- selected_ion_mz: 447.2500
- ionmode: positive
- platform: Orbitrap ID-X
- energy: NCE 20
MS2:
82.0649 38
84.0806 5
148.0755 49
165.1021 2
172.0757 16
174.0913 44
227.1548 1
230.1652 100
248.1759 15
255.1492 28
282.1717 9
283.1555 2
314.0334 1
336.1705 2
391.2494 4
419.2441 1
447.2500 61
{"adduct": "[M+H]+", "formula": "C25H30N6O2", "smiles": "Cc1ccc(-n2cc(C(=O)N3CCC(NC(=O)c4cccc(N(C)C)c4)CC3)nn2)cc1C"}
